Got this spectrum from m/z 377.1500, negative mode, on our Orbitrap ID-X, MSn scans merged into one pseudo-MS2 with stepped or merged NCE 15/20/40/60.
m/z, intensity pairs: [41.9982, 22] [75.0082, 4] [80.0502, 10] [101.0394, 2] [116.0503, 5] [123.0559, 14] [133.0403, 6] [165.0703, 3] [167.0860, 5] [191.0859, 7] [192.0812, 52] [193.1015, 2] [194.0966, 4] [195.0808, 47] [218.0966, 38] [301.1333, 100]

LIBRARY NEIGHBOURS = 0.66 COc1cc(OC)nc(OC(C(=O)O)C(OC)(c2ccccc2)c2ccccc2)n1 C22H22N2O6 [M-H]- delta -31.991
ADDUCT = [M-H]-
NEUTRAL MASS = 378.1580
FORMULA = C22H22N2O4
FRAGMENTS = 301.1333 C20H17N2O-; 195.0808 C14H11O-; 191.0859 C15H11-; 133.0403 C7H5N2O-; 123.0559 C6H7N2O-
SMILES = COC(c1ccccc1)(c1ccccc1)C(Oc1nc(C)cc(C)n1)C(=O)O
NAME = Ambrisentan
